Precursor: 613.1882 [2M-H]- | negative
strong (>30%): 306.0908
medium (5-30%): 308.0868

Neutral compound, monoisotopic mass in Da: 307.0975. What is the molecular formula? C16H18ClNO3. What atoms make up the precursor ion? C32H35Cl2N2O6-. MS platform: Bruker timsTOF Pro 2. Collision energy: 20 eV. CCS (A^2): 241.0.
